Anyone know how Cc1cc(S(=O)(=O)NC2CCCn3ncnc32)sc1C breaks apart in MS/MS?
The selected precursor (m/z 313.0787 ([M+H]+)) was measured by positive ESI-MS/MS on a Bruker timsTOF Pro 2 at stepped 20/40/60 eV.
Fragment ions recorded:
313.0794:45[C12H17N4O2S2+] 174.9888:12[C6H7O2S2+] 127.0218:14 122.0719:100[C6H8N3+] 111.0268:13[C6H7S+] 99.0268:8[C5H7S+] 68.0498:3[C4H6N+] 67.0545:6
Collision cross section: 169.7
